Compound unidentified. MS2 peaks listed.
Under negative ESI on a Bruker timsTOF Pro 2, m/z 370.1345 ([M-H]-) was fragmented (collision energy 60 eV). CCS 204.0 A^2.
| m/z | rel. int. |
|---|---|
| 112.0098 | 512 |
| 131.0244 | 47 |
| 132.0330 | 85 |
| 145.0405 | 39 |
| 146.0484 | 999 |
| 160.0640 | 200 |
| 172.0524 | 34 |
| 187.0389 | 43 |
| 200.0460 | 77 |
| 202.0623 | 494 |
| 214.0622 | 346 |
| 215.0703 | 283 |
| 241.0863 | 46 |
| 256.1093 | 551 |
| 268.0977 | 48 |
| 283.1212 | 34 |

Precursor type [M-H]-; M(neutral) = 370.1345 + 1.0073 = 371.1418 Da.
Formula: C18H21N5O2S, +0.5 ppm, RDBE 11 (one of 80 candidates at 10 ppm).
Breaking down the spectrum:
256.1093 C14H14N3O2-, loss of C4H6N2S
215.0703 C11H9N3O2-, loss of C7H11N2S
214.0622 C11H8N3O2-, loss of C7H12N2S
202.0623 C10H8N3O2-, loss of C8H12N2S
112.0098 C4H4N2S-, loss of C14H16N3O2
It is 1-methyl-6-{4-[(4-methyl-1,3-thiazol-2-yl)amino]piperidine-1-carbonyl}-2,3-dihydro-1H-1,3-benzodiazol-2-one, C18H21N5O2S; SMILES string Cc1csc(NC2CCN(C(=O)c3ccc4[nH]c(=O)n(C)c4c3)CC2)n1.
